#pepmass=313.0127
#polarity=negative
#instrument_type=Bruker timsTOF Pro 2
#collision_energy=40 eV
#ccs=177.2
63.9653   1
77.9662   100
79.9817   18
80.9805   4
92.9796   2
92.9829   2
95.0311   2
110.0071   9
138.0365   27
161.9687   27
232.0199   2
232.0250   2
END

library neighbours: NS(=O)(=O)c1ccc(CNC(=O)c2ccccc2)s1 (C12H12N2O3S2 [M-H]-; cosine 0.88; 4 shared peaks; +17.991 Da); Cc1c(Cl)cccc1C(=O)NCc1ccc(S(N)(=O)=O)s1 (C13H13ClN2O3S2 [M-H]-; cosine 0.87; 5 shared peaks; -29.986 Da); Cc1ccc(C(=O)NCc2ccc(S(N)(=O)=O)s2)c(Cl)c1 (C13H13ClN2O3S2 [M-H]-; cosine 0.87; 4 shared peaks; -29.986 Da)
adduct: [M-H]-
neutral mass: 314.0195
formula: C12H11FN2O3S2
fragments: 161.9687 C4H4NO2S2-, 138.0365 C7H5FNO-, 110.0071 C5H4NS-, 79.9817 H2NO2S-, 77.9662 NO2S-
smiles: NS(=O)(=O)c1ccc(CNC(=O)c2ccc(F)cc2)s1
